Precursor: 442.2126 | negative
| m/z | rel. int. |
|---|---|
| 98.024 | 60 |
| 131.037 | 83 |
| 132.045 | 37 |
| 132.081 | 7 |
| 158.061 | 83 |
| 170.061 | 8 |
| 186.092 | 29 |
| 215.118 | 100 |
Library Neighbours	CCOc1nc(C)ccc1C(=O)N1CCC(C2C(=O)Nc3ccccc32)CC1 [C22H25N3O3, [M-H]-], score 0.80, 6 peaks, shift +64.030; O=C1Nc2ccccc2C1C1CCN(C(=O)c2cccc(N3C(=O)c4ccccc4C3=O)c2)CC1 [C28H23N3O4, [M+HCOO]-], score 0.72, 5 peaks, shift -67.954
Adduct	[M-H]-
Neutral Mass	443.2209
Formula	C27H29N3O3
Precursor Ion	C27H28N3O3-
Fragments	215.118 C13H15N2O-, 186.092 C12H12NO-, 170.061 C11H8NO-, 158.061 C10H8NO-, 132.081 C9H10N-, 132.045 C8H6NO-, 131.037 C8H5NO-, 98.024 C4H4NO2-
Smiles	O=C1Nc2ccccc2C1C1CCN(C(=O)C2CC(=O)N(c3ccc4c(c3)CCC4)C2)CC1
Instrument	Orbitrap ID-X
Collision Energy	NCE 60%
